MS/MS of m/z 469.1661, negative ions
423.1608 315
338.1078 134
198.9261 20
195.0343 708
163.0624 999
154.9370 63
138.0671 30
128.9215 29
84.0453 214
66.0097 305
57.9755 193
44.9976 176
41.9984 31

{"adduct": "[M+HCOO]-", "formula": "C21H24N6O2S", "precursor_ion": "C22H25N6O4S-", "fragments": "423.1608 C21H23N6O2S-, 338.1078 C17H16N5OS-, 195.0343 C7H7N4OS-, 84.0453 C4H6NO-, 41.9984 CNO-", "diagnostic_ions": "41.9984 = cyanate", "smiles": "O=C(NCCc1c[nH]c2ccccc12)C1CCCN1c1nnc(N2CCCC2=O)s1", "instrument": "Orbitrap ID-X, MSn scans merged into one pseudo-MS2", "collision_energy": "NCE 15/20/40/60 merged"}
